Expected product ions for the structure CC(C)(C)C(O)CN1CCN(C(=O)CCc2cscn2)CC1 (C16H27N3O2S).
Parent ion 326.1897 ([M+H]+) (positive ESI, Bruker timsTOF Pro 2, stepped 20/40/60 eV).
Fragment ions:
[85.0106, 10] [98.0059, 12](C4H4NS+) [99.0915, 5](C5H11N2+) [112.0218, 58](C5H6NS+) [140.0170, 100](C6H6NOS+) [142.0133, 6] [169.1704, 3](C10H21N2+) [187.1807, 4](C10H23N2O+)
[326.1903, 51](C16H28N3O2S+)
Collision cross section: 180.4
